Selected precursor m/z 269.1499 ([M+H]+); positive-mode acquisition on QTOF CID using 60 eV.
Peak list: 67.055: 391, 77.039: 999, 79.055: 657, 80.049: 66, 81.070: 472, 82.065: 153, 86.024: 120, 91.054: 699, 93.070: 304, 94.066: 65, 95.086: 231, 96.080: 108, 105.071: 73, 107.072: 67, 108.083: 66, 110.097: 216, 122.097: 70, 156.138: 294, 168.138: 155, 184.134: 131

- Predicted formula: C13H20N2O4
- Best-matching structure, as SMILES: O=C1NC(C(=O)N2CCC3(CCOCC3)CC2)CO1
- Substance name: 4-{3-oxa-9-azaspiro[5.5]undecane-9-carbonyl}-1,3-oxazolidin-2-one
